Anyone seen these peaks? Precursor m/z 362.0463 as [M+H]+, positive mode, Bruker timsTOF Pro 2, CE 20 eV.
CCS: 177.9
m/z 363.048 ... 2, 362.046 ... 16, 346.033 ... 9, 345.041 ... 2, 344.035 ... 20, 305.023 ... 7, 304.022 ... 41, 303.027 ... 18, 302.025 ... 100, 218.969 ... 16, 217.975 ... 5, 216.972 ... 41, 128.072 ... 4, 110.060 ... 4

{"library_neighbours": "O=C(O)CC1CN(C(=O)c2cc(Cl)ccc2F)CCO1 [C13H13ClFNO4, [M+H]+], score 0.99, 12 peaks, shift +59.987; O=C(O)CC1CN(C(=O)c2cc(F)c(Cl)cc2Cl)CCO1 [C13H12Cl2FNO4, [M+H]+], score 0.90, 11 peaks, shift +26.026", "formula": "C14H16ClNO6S", "fragments": "344.035 C14H15ClNO5S+, 302.025 C12H13ClNO4S+, 216.972 C8H6ClO3S+", "smiles": "CS(=O)(=O)c1ccc(Cl)c(C(=O)N2CCOC(CC(=O)O)C2)c1", "name": "2-[4-(2-chloro-5-methanesulfonylbenzoyl)morpholin-2-yl]acetic acid"}
